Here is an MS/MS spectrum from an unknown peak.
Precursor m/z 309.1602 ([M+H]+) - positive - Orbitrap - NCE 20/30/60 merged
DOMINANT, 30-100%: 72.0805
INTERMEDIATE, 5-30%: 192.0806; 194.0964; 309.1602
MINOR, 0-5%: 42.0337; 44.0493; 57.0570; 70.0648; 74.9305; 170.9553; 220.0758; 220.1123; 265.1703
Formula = C19H20N2O2
Smiles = c1cccc2c1C(C(=O)OCCN(C)C)c1cccnc1C=C2
